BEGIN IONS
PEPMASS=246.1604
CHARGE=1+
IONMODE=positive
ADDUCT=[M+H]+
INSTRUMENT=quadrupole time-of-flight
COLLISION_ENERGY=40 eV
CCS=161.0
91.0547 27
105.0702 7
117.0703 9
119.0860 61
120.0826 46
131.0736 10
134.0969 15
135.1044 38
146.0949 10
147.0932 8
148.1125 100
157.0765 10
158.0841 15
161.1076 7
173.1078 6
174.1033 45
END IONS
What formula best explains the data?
C14H19N3O
Any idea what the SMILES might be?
n1oc(CC)nc1CNc1c(C)cc(C)cc1C
